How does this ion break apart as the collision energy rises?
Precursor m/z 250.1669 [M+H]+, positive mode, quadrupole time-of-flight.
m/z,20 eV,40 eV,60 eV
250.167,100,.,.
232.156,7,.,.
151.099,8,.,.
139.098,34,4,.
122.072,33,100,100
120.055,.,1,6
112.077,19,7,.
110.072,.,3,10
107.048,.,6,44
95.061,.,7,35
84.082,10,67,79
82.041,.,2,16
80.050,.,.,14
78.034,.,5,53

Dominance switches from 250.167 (C12H20N5O+) to 122.072 (C6H8N3+) across the collision energy range.
1. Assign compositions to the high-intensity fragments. 139.098 C6H11N4+, 122.072 C6H8N3+, 84.082 C5H10N+, 80.050 C5H6N+
2. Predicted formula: C12H19N5O
3. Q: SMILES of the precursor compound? CN(C)CC1CCN(c2ccc(C(N)=O)nn2)C1
4. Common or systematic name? 6-{3-[(dimethylamino)methyl]pyrrolidin-1-yl}pyridazine-3-carboxamide
